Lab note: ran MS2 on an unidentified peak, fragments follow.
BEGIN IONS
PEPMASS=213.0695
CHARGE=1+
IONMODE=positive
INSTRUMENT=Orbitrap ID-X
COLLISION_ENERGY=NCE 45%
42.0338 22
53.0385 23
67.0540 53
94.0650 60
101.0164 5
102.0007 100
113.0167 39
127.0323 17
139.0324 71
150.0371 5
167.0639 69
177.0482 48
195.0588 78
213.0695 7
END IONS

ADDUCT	[M+H]+
FORMULA	C9H12N2O2S
SMILES	O=C(O)C1CCCN(c2nccs2)C1
